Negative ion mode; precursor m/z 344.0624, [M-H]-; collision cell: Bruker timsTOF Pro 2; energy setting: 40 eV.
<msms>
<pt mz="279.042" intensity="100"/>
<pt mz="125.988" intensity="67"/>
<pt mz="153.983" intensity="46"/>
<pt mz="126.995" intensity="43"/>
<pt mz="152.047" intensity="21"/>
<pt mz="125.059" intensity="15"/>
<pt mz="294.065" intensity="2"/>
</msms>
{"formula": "C14H14ClF2N3O3", "smiles": "COc1c(NC(=O)c2cc(Cl)ccc2OC(F)F)c(C)nn1C"}
